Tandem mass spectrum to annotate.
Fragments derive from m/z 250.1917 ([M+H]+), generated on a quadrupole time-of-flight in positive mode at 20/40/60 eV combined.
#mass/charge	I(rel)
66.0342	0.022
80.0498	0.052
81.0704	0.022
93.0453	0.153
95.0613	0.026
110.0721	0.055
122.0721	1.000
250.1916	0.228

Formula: C14H23N3O
Groups: aniline nitrogen; pyrimidine
Smiles: Cc1ccnc(NCC2CCOC2C(C)(C)C)n1
